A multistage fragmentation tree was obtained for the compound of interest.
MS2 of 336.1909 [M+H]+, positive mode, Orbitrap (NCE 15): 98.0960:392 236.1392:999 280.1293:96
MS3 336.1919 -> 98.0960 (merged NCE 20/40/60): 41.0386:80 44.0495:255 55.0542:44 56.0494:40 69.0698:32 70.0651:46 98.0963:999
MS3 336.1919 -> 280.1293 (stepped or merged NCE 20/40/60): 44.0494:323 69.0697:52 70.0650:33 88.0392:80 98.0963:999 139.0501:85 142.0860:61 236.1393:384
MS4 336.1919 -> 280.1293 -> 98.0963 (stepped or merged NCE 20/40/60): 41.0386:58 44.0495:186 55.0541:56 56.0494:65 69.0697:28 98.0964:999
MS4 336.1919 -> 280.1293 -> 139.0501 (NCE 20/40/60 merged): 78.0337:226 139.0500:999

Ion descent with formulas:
C17H26N3O4+ -(C11H14N2O4)-> C6H12N+
C17H26N3O4+ -(C4H8)-> C13H18N3O4+ -(C7H6N2O4)-> C6H12N+
C17H26N3O4+ -(C4H8)-> C13H18N3O4+ -(C7H11NO2)-> C6H7N2O2+
FORMULA: C17H25N3O4
SMILES: CC(C)(C)OC(=O)N1CCCC(COc2cc(C(N)=O)ccn2)C1
